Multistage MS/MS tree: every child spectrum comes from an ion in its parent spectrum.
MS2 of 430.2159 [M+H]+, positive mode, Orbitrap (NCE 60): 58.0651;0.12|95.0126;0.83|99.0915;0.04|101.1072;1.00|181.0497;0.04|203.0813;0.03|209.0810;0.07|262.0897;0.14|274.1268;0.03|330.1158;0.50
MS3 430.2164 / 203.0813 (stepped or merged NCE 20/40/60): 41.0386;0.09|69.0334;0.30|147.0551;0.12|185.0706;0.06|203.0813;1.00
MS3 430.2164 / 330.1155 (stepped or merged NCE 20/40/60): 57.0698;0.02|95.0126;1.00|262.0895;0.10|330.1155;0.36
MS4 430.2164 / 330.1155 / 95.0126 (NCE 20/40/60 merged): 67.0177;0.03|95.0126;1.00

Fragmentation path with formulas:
C23H32N3O3S+, minus C5H12N2 gives C18H20NO3S+, minus C13H17NOS gives C5H3O2+
{"formula": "C23H31N3O3S", "smiles": "CN1CCN(C(=O)c2c(NC(=O)c3ccco3)sc3c2CCC(C(C)(C)C)C3)CC1", "name": "N-{6-tert-butyl-3-[(4-methyl-1-piperazinyl)carbonyl]-4,5,6,7-tetrahydro-1-benzothien-2-yl}-2-furamide"}
